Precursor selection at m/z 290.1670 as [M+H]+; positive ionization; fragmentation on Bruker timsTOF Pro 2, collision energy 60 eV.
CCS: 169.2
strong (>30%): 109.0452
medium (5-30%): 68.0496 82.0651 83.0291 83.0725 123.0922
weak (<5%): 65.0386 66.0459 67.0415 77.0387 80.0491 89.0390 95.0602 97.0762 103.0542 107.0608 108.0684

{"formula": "C16H20FN3O", "groups": "amide, benzene ring, pyrazole, aryl fluoride", "smiles": "Cc1n[nH]c(C)c1C(C)C(=O)N(C)Cc1ccccc1F"}
